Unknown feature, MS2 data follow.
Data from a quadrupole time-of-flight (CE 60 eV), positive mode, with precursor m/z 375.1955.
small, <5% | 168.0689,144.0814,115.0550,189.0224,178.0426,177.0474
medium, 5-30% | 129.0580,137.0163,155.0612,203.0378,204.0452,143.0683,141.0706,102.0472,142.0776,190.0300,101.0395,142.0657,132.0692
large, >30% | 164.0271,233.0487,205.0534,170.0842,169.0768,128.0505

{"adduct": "[M+H]+", "fragments": "233.0487 C12H10ClN2O+, 205.0534 C11H10ClN2+, 203.0378 C11H8ClN2+, 170.0842 C11H10N2+, 169.0768 C11H9N2+, 155.0612 C10H7N2+, 129.0580 C9H7N+, 128.0505 C9H6N+", "formula": "C20H27ClN4O", "smiles": "CCN(C)CC1CCN(C(=O)c2ccc(-n3nc(C)c(Cl)c3C)cc2)C1"}
